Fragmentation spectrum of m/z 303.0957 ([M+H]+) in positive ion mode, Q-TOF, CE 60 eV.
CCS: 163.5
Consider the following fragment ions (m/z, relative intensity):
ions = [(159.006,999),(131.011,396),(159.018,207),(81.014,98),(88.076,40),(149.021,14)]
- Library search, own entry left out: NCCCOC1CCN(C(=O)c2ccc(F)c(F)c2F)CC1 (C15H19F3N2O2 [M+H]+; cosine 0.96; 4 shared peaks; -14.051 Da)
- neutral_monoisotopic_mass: 302.0878
- Formula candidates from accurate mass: C8H19FN4O3S2 (+0.5 ppm), C10H14F4N2O4 (-1.8 ppm), C13H13F3N2O3 (+2.0 ppm), C9H12F2N8S (+3.5 ppm); 51 CHNOPSFCl formulas within 10 ppm
- What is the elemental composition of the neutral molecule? C13H13F3N2O3
- SMILES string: C(NC(=O)c1ccc(F)c(F)c1F)C(=O)N1CCOCC1
- Name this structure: 2,3,4-trifluoro-N-[2-(morpholin-4-yl)-2-oxoethyl]benzamide
